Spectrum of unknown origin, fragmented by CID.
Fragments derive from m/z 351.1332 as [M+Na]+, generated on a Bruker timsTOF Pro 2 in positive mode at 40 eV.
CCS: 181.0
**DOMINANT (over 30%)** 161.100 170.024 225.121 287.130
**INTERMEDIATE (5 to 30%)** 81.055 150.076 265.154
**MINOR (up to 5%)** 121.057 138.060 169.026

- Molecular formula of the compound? C13H23F3N2O2S
- What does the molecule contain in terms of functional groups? urea; piperidine; trifluoromethyl
- What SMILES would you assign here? CC(CS(C)=O)NC(=O)N1CCC(C(F)(F)F)C(C)(C)C1
